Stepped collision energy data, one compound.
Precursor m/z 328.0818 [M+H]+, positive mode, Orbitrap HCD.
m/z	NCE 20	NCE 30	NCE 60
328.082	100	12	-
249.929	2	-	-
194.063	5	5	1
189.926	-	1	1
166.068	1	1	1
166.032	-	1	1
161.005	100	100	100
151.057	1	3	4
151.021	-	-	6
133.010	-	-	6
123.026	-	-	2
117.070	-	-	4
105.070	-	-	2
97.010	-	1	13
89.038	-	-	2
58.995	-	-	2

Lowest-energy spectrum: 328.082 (C18H18NOS2+) on top. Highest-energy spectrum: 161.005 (C9H5OS+) on top.
Question: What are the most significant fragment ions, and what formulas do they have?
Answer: 161.005 C9H5OS+, 97.010 C5H5S+
Question: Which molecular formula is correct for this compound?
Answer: C18H17NOS2
Question: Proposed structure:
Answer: O=C(c1cc2ccccc2s1)N1CCC(c2ccsc2)CC1
